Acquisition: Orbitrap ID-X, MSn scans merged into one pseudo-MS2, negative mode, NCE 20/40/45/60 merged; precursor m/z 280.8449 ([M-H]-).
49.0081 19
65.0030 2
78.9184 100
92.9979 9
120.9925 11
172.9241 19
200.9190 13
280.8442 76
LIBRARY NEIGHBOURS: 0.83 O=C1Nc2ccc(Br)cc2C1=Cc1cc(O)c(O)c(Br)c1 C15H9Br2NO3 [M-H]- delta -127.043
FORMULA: C6H4Br2O3
PRECURSOR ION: C6H3Br2O3-
FRAGMENTS: 200.9190 C6H2BrO3-, 172.9241 C5H2BrO2-, 120.9925 C6HO3-, 92.9979 C5HO2-, 78.9184 Br-
NEUTRAL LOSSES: BrH (hydrogen bromide) to 200.9190
DIAGNOSTIC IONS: 78.9184 = bromide
RDBE: 4
CLASS: Phenols
NAME: 2,4-dibromobenzene-1,3,5-triol
SMILES: Oc1cc(O)c(Br)c(O)c1Br
